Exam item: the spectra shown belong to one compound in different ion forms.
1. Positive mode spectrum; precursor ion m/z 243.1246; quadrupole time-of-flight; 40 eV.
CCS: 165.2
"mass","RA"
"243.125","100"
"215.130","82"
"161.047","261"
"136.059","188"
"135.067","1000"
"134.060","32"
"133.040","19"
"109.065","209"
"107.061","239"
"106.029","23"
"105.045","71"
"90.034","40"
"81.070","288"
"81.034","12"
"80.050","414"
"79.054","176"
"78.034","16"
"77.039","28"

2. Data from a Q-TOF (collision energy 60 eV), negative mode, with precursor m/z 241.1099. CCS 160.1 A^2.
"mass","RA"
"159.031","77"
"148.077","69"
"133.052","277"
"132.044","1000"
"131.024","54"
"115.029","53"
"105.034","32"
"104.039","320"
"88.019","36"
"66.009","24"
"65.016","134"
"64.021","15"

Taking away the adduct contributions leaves 242.1173 from 243.1246 as [M+H]+; 242.1172 from 241.1099 as [M-H]-.
Q: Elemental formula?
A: C13H14N4O
Q: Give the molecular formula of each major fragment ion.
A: from the [M+H]+ precursor, 161.047 C7H5N4O+; 135.067 C6H7N4+; 109.065 C7H9O+; 81.070 C6H9+; 80.050 C5H6N+
Q: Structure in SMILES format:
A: O=C(Nc1ccc2[nH]nnc2c1)C1C2CCCC21
